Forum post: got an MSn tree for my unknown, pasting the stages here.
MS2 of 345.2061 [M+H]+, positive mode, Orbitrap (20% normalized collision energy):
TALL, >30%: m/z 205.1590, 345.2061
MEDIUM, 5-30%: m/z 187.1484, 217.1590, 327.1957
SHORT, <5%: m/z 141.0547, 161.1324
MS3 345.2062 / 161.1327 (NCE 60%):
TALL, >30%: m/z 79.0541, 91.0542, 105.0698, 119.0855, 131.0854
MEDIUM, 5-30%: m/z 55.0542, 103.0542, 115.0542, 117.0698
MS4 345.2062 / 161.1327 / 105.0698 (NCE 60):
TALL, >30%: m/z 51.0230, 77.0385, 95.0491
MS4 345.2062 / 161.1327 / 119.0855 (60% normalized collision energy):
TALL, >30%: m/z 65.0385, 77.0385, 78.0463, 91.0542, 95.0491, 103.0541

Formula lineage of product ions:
C21H29O4+, minus C9H12O4 gives C12H17+, minus C4H8 gives C8H9+
C21H29O4+, minus C9H12O4 gives C12H17+, minus C3H6 gives C9H11+
Q: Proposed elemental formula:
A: C21H28O4
Q: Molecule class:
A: Organoheterocyclic compounds / Naphthopyrans
Q: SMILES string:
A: CC1CC(=O)C2=C(O1)OC1(C)CCC3C(C)(C)C=CC(=O)C3(C)C1C2
